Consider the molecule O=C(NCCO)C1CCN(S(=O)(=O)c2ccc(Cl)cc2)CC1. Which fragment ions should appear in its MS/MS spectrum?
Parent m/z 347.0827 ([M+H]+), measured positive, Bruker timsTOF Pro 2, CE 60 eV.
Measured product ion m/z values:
masses = [74.0153, 75.0231, 82.0654, 110.9999, 139.0056, 174.9621];
heights = [2, 9, 10, 100, 6, 9];
assignment = ["C6H2+", "C6H3+", "C5H8N+", "C6H4Cl+", "", "C6H4ClO2S+"]
